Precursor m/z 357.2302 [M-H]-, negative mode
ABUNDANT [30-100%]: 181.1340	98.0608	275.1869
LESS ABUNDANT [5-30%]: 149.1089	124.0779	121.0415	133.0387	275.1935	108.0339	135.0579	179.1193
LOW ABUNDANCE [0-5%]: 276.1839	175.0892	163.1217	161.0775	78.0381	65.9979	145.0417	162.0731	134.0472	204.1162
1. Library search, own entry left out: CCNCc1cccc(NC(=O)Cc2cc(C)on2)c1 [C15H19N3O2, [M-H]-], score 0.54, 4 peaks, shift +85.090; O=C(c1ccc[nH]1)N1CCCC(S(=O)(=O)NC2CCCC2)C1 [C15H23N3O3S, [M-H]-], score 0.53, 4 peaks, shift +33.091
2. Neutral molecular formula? C20H30N4O2
3. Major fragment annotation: 275.1869 C15H23N4O-, 181.1340 C10H17N2O-, 149.1089 C9H13N2-, 124.0779 C7H10NO-, 98.0608 C5H8NO-
4. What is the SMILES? C1C(C)C1C(=O)NC1CCN(C(=O)c2c[nH]nc2C2CCCCC2)CC1
5. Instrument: Bruker timsTOF Pro 2
6. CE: 60 eV
7. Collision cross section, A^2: 196.7
